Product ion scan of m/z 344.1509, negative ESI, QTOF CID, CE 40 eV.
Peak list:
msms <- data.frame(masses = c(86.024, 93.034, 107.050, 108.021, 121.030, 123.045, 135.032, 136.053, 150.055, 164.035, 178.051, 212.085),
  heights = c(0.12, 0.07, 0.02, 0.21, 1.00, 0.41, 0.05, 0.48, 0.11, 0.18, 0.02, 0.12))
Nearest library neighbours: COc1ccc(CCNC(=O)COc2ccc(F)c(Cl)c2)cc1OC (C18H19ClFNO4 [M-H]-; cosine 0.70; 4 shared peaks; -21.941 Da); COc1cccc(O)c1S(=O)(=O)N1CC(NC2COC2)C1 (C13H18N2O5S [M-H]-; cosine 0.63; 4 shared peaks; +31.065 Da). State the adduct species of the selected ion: [M-H]-. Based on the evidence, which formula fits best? C19H23NO5. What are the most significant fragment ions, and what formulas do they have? 136.053 C8H8O2-, 123.045 C7H7O2-, 121.030 C7H5O2-. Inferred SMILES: COc1cc(CNC(=O)C(C)(O)CO)ccc1OCc1ccccc1.
